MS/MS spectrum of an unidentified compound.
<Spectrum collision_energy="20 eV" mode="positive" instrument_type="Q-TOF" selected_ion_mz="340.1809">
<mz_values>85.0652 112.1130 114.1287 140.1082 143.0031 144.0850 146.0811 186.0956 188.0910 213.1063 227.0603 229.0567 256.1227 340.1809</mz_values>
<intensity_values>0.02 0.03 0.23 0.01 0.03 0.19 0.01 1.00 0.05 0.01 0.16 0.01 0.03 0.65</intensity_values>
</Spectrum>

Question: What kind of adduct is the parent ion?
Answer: [M+H]+
Question: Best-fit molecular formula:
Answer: C15H25N5O2S
Question: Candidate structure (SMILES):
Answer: CC1CCCC(C)N1C(=O)CSc1nnnn1C1CCOCC1
